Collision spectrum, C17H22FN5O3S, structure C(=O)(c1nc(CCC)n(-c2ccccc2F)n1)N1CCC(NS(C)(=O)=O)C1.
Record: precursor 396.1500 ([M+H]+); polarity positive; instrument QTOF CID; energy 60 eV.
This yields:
#m/z,relative abundance,assignment
135.036,100,
232.089,33,C12H11FN3O+
83.030,22,
95.030,13,C6H4F+
123.036,9,
163.031,8,
250.100,3,
272.131,2,C14H15FN5+
Ion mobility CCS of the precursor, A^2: 187.9
